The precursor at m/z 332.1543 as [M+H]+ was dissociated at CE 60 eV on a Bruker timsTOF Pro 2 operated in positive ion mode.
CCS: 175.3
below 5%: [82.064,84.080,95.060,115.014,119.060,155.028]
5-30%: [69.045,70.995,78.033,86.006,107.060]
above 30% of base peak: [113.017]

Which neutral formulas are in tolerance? C8H23ClFN9S (+0.2 ppm), C10H20F3N5O4 (+0.9 ppm), C16H21N5OS (+1.0 ppm), C11H16F3N9 (-3.2 ppm), C13H22ClF4N3 (+9.6 ppm); 43 CHNOPSFCl formulas within 10 ppm. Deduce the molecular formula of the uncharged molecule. C16H21N5OS. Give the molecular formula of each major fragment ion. 155.028 C6H7N2OS+, 113.017 C4H5N2S+, 107.060 C6H7N2+, 86.006 C3H4NS+, 84.080 C5H10N+, 78.033 C5H4N+. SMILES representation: CC(=O)Nc1nc(CN2CCC(CNc3ccccn3)C2)cs1.
